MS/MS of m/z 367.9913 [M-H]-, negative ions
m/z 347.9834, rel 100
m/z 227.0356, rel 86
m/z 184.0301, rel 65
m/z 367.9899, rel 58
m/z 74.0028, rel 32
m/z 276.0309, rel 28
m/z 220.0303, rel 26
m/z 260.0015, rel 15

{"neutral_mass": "368.9996", "formula": "C14H7Cl2F2N5O", "fragments": "347.9834 C14H5Cl2FN5O-; 276.0309 C14H3FN5O-; 184.0301 C10H3FN3-", "name": "4,5-dichloro-2-[6-(2,6-difluoroanilino)-4-pyrimidinyl]-3(2H)-pyridazinone", "smiles": "O=c1c(Cl)c(Cl)cnn1-c1cc(Nc2c(F)cccc2F)ncn1", "instrument": "Orbitrap ID-X", "collision_energy": "stepped or merged NCE 15/20/30/60"}
